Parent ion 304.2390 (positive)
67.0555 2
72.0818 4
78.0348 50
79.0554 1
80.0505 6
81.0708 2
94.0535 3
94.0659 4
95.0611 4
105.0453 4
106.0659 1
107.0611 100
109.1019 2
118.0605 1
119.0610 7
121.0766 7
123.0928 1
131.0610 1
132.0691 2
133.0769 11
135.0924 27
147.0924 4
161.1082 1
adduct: [M+H]+
neutral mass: 303.2311
candidate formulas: C18H29N3O (+2.2 ppm), C16H34NO2P (-3.3 ppm), C11H26FN9 (+7.3 ppm), C15H33N3OS (-8.9 ppm); 6 CHNOPSFCl formulas within 10 ppm
formula: C18H29N3O
fragments: 135.0924 C8H11N2+, 133.0769 C8H9N2+, 121.0766 C7H9N2+, 119.0610 C7H7N2+, 107.0611 C6H7N2+, 94.0659 C6H8N+, 80.0505 C5H6N+, 78.0348 C5H4N+
smiles: OC(CN1CCCN(c2ccccn2)CC1)C1CCCCC1
instrument: Bruker timsTOF Pro 2
collision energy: 60 eV
ccs: 174.7
